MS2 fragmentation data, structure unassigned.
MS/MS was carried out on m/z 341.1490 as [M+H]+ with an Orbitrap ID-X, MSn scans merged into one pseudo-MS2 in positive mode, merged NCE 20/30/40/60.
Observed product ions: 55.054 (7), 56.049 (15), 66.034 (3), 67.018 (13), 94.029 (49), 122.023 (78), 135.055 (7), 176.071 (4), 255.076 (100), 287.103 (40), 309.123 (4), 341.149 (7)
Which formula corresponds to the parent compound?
C19H20N2O4
Proposed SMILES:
COC(=O)c1ccccc1N(C)C(=O)c1ccnc(OCC2CC2)c1
